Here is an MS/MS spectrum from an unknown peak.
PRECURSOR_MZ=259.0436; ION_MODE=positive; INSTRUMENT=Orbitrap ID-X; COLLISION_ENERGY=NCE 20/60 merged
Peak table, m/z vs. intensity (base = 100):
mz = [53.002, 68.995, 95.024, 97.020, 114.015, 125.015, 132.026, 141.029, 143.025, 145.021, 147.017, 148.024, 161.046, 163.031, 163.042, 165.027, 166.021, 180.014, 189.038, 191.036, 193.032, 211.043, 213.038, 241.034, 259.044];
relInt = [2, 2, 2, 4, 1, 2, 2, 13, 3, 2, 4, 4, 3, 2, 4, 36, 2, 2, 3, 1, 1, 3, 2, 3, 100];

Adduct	[M+H]+
Formula	C9H5F3N4O2
Smiles	c1(C(F)(F)F)ccnc(-n2ccc(C(=O)O)n2)n1
